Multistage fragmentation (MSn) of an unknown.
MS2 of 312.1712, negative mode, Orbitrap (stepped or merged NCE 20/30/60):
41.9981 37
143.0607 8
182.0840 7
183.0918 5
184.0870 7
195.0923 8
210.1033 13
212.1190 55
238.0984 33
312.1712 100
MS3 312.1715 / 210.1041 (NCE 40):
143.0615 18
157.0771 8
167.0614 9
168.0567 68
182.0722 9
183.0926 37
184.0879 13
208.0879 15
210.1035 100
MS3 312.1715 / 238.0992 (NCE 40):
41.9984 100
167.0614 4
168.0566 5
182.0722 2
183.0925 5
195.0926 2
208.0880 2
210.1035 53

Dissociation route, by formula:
C18H22N3O2-, minus C5H10O2 gives C13H12N3-
C18H22N3O2-, minus C4H10O gives C14H12N3O-
Which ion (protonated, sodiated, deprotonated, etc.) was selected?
[M-H]-
What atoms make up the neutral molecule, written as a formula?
C18H23N3O2
Connectivity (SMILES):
CC(C)(C)OC(=O)N1CCCC1c1ncc(-c2ccccc2)[nH]1
